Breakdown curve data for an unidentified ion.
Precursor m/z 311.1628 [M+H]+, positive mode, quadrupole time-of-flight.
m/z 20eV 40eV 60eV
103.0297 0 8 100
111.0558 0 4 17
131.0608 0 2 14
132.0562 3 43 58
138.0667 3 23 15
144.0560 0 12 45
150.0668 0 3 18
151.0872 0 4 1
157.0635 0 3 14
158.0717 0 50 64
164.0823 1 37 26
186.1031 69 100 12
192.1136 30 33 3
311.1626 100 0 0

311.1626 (C16H19N6O+) is most intense at low collision energy but is overtaken by 103.0297 (C6H3N2+) at high collision energy.
Q: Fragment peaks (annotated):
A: 192.1136 C10H14N3O+, 186.1031 C11H12N3+, 164.0823 C8H10N3O+, 158.0717 C9H8N3+, 150.0668 C7H8N3O+, 144.0560 C8H6N3+, 138.0667 C6H8N3O+, 132.0562 C7H6N3+
Q: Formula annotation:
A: C16H18N6O
Q: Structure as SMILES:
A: Cn1ccnc(N2CCCC(Nc3ccc(C#N)cn3)C2)c1=O
